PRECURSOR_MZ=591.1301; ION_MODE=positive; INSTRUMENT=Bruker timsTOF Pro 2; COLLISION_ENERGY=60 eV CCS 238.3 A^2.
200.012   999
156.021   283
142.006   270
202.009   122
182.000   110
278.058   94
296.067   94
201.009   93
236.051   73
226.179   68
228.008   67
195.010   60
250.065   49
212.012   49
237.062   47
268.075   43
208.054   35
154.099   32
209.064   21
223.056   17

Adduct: [2M+H]+
Formula: C14H14ClNO4
Fragments: 200.012 C8H7ClNO3+; 156.021 C7H7ClNO+; 142.006 C6H5ClNO+
Groups: carboxylic acid; amide; benzene ring; aryl chloride
Smiles: O=C(O)COc1ccc(NC(=O)C2CC=CC2)cc1Cl
Name: 2-[2-chloro-4-(cyclopent-3-ene-1-amido)phenoxy]acetic acid
